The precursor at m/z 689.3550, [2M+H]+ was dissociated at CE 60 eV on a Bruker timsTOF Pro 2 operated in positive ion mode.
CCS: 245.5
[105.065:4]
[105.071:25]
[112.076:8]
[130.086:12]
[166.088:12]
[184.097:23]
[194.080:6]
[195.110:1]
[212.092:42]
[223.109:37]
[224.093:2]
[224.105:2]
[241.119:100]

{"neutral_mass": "344.1736", "formula": "C19H24N2O4", "precursor_ion": "C38H49N4O8+", "name": "1-[5-oxo-1-(1-phenylethyl)pyrrolidine-3-carbonyl]piperidine-3-carboxylic acid", "smiles": "CC(c1ccccc1)N1CC(C(=O)N2CCCC(C(=O)O)C2)CC1=O"}
